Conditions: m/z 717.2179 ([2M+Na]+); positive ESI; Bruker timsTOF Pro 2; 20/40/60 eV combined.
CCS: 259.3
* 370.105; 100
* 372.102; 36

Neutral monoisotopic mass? 347.1149. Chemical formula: C16H18ClN5O2.
